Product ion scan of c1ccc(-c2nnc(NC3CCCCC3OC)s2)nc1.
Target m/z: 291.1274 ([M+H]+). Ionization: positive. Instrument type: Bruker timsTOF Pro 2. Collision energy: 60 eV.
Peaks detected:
75.003,0.11
77.040,0.24
78.035,0.53
79.043,0.09
79.055,0.58
81.071,0.54
104.038,0.58
105.046,1.00
137.017,0.12
162.012,0.16
179.039,0.20
191.039,0.07
